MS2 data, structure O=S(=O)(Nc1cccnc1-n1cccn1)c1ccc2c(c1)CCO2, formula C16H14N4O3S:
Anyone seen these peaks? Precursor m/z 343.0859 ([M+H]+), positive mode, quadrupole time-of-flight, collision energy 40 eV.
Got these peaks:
**dominant, above 30% of base peak** 119.0496 [C8H7O+] / 135.0446 / 160.0750
**intermediate, 5-30%** 91.0543 [C7H7+] / 132.0560 / 133.0639 / 159.0673 [C8H7N4+] / 183.0118 [C8H7O3S+]
**minor, below 5%** 147.0554
Collision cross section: 172.2
